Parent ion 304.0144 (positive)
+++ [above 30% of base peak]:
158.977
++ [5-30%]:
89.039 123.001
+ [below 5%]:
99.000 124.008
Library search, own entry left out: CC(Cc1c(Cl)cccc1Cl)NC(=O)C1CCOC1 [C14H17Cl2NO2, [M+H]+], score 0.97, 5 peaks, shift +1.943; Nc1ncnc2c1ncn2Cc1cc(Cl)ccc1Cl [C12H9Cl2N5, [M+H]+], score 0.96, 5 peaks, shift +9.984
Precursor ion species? [M+H]+
Possible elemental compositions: C9H12Cl2FNO5 (-1.8 ppm), C12H11Cl2NO4 (+2.0 ppm), C9H13ClF2NO2PS (+3.3 ppm); 62 CHNOPSFCl formulas within 10 ppm
Provide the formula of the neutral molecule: C12H11Cl2NO4
Identify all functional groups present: carboxylic acid, amide, alcohol, benzene ring, aryl chloride
Canonical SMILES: O=C(Cc1c(Cl)cccc1Cl)N1CC(O)(C(=O)O)C1
Instrument: Bruker timsTOF Pro 2
Collision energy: 60 eV
CCS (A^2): 160.7
